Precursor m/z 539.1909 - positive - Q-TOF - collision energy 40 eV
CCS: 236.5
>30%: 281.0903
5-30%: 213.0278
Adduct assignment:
[2M+Na]+
Molecular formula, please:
C14H14N2O3
Can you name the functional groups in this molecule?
ester; pyridine; pyrimidine
SMILES:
C=C(C)CCOC(=O)c1cnc2ccccn2c1=O
Substance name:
3-methylbut-3-en-1-yl 4-oxo-4H-pyrido[1,2-a]pyrimidine-3-carboxylate
